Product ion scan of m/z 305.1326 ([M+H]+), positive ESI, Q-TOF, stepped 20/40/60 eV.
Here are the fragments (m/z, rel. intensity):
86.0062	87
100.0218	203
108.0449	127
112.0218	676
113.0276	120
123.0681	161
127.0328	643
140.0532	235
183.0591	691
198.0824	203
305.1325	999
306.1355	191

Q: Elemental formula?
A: C16H20N2O2S
Q: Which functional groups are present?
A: amide; benzene ring; thiazole
Q: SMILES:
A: CCC(Oc1ccccc1C)C(=O)NCc1cnc(C)s1
